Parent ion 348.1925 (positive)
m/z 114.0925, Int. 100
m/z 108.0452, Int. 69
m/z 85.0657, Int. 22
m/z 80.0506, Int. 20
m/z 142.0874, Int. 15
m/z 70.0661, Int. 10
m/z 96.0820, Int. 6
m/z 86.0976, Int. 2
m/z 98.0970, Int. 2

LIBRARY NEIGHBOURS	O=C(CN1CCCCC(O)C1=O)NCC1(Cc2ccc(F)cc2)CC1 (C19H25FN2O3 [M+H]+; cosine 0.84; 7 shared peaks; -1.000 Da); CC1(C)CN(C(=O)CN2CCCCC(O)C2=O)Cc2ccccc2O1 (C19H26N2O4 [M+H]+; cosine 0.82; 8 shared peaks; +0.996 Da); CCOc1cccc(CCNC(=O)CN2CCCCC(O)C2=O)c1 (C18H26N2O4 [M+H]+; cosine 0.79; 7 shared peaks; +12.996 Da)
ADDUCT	[M+H]+
FORMULA	C18H25N3O4
PRECURSOR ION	C18H26N3O4+
FRAGMENTS	114.0925 C6H12NO+, 108.0452 C6H6NO+, 85.0657 C5H9O+
RDBE	8
SMILES	c1nc(OCC2CC2)ccc1CNC(=O)CN1CCCCC(O)C1=O
INSTRUMENT	Bruker timsTOF Pro 2
COLLISION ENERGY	60 eV
CCS	182.2
